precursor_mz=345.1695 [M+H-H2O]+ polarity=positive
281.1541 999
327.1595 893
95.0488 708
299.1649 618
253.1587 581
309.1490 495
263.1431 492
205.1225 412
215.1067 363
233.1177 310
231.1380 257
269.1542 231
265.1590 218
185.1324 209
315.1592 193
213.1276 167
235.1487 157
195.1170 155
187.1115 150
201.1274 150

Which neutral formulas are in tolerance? C20H26O6 (-0.4 ppm), C13H23FN6O5 (+3.8 ppm), C21H22N4O2 (-4.1 ppm); 34 CHNOPSFCl formulas within 5 ppm
Anyone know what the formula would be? C20H26O6
NP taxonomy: Terpenoids / Diterpenoids / Colensane and Clerodane diterpenoids
Suggested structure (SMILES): CC1CC(O)C2(CO)C(CO)=CCCC2C12CC(c1ccoc1)OC2=O
Q: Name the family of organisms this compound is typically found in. Lamiaceae
Instrument: Orbitrap ID-X
Collision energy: NCE 20%
